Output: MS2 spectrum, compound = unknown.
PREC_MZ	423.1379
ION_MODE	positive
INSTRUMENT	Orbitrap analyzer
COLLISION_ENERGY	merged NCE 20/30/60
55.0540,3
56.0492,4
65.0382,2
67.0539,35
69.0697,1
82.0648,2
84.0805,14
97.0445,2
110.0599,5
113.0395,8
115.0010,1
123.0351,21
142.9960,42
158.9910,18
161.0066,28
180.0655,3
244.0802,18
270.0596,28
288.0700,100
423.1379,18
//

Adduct [M+H]+ -> M = 423.1379 - 1.0073 = 422.1306 Da
108 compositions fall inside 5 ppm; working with C20H23FN2O5S (-1.3 ppm; RDBE 10).
Given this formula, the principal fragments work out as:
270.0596 C12H13FNO3S+, loss of C8H11NO2
244.0802 C11H15FNO2S+, loss of C9H9NO3
161.0066 C6H6FO2S+, loss of C14H18N2O3
142.9960 C6H4FOS+, loss of C14H20N2O4
67.0539 C5H7+, loss of C15H17FN2O5S
Possible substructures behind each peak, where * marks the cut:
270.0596 *C(=O)N1CCC(S(=O)(=O)c2ccc(F)cc2)CC1
244.0802 *N1CCC(S(=O)(=O)c2ccc(F)cc2)CC1
161.0066 *S(=O)(=O)c1ccc(F)cc1
The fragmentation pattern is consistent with COc1cccc(NC(=O)N2CCC(S(=O)(=O)c3ccc(F)cc3)CC2)c1OC, formula C20H23FN2O5S.
